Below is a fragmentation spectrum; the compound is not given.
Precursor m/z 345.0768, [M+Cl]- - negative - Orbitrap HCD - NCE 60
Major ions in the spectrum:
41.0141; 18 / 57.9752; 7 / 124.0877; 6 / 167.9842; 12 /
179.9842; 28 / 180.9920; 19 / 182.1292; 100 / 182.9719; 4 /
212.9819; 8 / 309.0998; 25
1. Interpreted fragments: 309.0998 C11H16F3N4OS-; 179.9842 C4HF3N3S-; 167.9842 C3HF3N3S-
2. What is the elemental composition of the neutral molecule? C11H17F3N4OS
3. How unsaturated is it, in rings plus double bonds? 4
4. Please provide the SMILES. CC1(C)CN(CCNc2nc(C(F)(F)F)ns2)CCO1
